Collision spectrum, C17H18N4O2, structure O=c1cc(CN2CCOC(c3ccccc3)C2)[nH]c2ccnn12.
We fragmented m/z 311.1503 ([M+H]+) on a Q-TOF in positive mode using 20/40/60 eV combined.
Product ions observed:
**intense [over 30%]** 191.0939, 311.1507
**moderate [5 to 30%]** 120.0566, 123.0564, 130.0664, 132.0819, 148.0516, 163.0998, 228.1025
**faint [up to 5%]** 91.0549, 105.0707, 115.0552, 176.1081
